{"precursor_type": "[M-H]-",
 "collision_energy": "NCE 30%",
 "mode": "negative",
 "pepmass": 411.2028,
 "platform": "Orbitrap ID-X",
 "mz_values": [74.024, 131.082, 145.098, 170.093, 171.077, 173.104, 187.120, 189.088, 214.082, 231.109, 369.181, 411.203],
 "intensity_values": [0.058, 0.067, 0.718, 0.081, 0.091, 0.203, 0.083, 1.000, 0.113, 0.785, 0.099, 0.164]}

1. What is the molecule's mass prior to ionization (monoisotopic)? 412.2111
2. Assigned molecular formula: C22H28N4O4
3. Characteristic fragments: 74.024 = glycinate
4. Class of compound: Diphenylmethanes
5. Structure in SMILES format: NC(N)=NCCCC(NC(=O)COCC(c1ccccc1)c1ccccc1)C(=O)O
